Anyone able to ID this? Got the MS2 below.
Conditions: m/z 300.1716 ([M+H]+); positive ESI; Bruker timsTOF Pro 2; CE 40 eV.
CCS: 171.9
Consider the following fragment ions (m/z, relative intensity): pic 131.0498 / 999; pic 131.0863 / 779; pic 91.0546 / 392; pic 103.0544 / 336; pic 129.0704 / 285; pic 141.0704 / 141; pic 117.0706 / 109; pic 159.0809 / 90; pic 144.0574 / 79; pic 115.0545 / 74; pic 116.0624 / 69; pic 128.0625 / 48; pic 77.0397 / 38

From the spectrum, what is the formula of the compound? C17H21N3O2. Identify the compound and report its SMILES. O=C(c1ccccc1C1CCC1)N1CCN2C(=O)NCC2C1. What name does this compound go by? 7-(2-cyclobutylbenzoyl)-octahydroimidazo[1,5-a]pyrazin-3-one.
